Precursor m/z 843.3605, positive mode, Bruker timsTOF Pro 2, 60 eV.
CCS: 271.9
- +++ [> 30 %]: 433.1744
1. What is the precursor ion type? [2M+Na]+
2. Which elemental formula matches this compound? C23H26N2O5
3. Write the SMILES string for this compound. CC(=O)N1CCc2ccccc2C1CC(=O)NCCc1ccc(OCC(=O)O)cc1
